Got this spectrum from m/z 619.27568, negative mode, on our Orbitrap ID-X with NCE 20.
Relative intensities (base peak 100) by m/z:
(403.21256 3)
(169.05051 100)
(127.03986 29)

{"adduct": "[M+HCOO]-", "neutral_mass": "574.2778", "formula": "C31H42O10", "fragments": "403.21256 C23H31O6-, 169.05051 C8H9O4-, 127.03986 C6H7O3-", "class": "Steroids and steroid derivatives / Steroid lactones", "np_class": "Terpenoids / Steroids", "groups": "ester; lactone; aldehyde; alcohol; steroid-type tetracycle", "smiles": "O1CC(C2CCC3(O)C4CCC5CC6OC7OC(C)CC(OC(C)=O)C7(O)OC6CC5(C=O)C4CCC23C)=CC1=O", "name": "Asclepin", "reported_from": "Asclepias curassavica, Asclepias vestita"}
